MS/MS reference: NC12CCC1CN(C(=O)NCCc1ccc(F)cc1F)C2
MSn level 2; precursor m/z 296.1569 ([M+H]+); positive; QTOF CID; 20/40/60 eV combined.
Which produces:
**s (>30%)** 97.040, 139.087, 96.081, 296.157
**m (5-30%)** 113.108, 79.054, 279.130, 77.039, 94.065, 85.040, 81.057
Ion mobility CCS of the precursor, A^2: 161.8
